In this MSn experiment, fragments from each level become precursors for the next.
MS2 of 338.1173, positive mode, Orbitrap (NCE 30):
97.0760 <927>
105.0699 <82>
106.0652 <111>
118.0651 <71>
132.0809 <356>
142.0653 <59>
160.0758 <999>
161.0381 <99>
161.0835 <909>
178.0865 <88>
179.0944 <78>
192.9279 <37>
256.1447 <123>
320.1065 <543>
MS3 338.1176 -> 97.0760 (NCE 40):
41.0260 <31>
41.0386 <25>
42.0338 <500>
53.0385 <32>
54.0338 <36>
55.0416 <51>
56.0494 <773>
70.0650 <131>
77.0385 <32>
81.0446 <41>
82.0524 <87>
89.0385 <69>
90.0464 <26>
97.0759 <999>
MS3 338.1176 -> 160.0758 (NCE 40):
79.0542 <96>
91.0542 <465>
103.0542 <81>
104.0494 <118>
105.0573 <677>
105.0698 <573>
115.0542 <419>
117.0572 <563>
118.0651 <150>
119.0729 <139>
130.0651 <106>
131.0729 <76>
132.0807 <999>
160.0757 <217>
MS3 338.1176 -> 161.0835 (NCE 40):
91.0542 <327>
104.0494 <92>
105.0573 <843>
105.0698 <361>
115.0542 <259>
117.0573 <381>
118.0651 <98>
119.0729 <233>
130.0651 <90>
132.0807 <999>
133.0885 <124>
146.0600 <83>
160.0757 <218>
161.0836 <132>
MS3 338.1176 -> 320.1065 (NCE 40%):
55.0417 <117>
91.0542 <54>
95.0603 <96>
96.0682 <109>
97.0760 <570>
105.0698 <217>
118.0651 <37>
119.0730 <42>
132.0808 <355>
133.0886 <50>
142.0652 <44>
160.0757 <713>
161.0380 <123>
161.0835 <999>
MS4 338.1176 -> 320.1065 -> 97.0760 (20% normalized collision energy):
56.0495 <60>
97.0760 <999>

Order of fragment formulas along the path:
C15H20N3O4S+ -(C10H11NO4S)-> C5H9N2+
C15H20N3O4S+ -(C5H10N2O3S)-> C10H10NO+
C15H20N3O4S+ -(C5H9N2O3S)-> C10H11NO+
C15H20N3O4S+ -(H2O)-> C15H18N3O3S+ -(C10H9NO3S)-> C5H9N2+
Adduct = [M+H]+
Formula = C15H19N3O4S
Smiles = Cc1cnn(C)c1S(=O)(=O)Nc1ccc(CCCC(=O)O)cc1
